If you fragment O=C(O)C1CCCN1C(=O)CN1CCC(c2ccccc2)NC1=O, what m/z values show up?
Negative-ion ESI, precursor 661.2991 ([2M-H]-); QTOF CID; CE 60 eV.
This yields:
82.0276 6
114.0550 100 C5H8NO2-
118.0637 2
153.0673 14 C7H9N2O2-
175.0893 8 C10H11N2O-
330.1479 19 C17H20N3O4-
Ion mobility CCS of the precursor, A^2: 242.9
